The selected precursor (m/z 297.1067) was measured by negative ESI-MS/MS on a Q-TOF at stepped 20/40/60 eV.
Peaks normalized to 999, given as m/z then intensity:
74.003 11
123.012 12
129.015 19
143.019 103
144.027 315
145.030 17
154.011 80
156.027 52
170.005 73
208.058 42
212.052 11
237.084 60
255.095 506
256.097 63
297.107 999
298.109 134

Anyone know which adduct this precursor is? [M-H]-. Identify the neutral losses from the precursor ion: C2H2O (ketene) to 255.095. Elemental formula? C14H16F2N2O3. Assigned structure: CC(=O)N1CCC(C)(C(=O)Nc2cc(F)cc(F)c2O)C1. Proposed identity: 1-acetyl-N-(3,5-difluoro-2-hydroxyphenyl)-3-methylpyrrolidine-3-carboxamide.
